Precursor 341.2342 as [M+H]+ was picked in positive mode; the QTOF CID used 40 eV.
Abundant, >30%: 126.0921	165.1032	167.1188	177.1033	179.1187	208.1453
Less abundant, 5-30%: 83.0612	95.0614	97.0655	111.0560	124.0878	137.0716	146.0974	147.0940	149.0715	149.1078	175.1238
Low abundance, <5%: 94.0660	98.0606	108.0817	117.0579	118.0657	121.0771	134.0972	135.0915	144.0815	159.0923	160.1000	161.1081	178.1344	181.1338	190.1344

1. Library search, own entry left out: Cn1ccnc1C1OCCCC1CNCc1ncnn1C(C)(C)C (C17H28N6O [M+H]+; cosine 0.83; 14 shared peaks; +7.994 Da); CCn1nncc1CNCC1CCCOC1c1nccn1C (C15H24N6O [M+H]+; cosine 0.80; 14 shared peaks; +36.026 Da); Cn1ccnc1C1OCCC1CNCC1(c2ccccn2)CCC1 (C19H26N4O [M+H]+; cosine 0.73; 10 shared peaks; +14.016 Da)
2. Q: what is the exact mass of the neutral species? 340.2263
3. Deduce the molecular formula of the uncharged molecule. C20H28N4O
4. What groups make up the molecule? secondary amine; pyridine; imidazole
5. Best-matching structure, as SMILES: Cn1ccnc1C1OCCCC1CNCC1(c2ccccn2)CCC1
